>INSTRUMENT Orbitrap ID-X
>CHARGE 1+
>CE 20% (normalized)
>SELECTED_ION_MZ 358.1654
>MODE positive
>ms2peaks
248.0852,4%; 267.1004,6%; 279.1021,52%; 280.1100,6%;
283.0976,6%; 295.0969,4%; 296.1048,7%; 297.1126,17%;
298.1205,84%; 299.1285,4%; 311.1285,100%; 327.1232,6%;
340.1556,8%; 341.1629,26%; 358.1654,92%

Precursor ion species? [M+H]+. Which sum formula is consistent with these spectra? C20H23NO5. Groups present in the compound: phenol, methoxy, benzene ring. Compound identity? Rogersine beta-N-oxide. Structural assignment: COc1cc2c(cc1O)CC1c3c(cc(OC)c(OC)c3-2)CC[N+]1(C)[O-].
